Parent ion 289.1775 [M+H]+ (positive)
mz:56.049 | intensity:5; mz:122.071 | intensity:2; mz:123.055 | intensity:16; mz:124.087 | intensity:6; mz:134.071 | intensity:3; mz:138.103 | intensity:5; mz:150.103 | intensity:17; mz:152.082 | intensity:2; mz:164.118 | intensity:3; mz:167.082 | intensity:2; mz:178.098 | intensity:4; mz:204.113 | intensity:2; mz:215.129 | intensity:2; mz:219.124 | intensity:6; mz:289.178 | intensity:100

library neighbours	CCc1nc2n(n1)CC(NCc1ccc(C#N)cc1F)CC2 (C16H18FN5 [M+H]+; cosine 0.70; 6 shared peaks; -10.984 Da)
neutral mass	288.1699
candidate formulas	C16H23F3O (+0.4 ppm), C14H20N6O (+1.3 ppm), C14H28N2S2 (+2.9 ppm), C13H24F4O2 (-3.5 ppm), C19H22F2 (+4.4 ppm); 7 CHNOPSFCl formulas within 5 ppm
formula	C14H20N6O
rdbe	8
groups	methoxy, piperidine, pyrimidine
smiles	Cn1cnnc1C1CCN(c2cc(C)nc(OC)n2)CC1
instrument	Orbitrap ID-X
collision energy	merged NCE 20/45/60
